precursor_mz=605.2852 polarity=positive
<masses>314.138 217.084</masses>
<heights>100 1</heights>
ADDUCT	[2M+Na]+
FORMULA	C16H21NO4
PRECURSOR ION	C32H42N2NaO8+
SMILES	CCOc1ccc(CCC(=O)N2CCCC2C(=O)O)cc1
INSTRUMENT	Bruker timsTOF Pro 2
COLLISION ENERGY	20/40/60 eV combined
CCS	224.3
